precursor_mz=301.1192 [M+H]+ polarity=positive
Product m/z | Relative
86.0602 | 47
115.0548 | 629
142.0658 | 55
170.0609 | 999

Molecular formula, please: C16H16N2O4. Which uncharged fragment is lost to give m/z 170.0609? C5H9NO3. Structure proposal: C1(C(=O)O)COCCN1C(=O)c1ccc(-c2ccccc2)[nH]1. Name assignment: 4-(5-phenyl-1H-pyrrole-2-carbonyl)morpholine-3-carboxylic acid. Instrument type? Bruker timsTOF Pro 2. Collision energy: 20/40/60 eV combined. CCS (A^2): 169.7.
